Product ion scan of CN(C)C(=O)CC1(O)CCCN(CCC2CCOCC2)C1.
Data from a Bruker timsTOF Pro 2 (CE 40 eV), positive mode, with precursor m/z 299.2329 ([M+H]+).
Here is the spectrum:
83.0866(28) C6H11+
95.0867(52) C7H11+
96.0821(47) C6H10N+
110.0973(45) C7H12N+
113.0971(289) C7H13O+
140.1077(21) C8H14NO+
142.1238(87) C8H16NO+
152.1079(90) C9H14NO+
208.1701(999) C13H22NO+
210.1859(21) C13H24NO+
212.1650(41) C12H22NO2+
236.1654(108) C14H22NO2+
281.2234(89) C16H29N2O2+
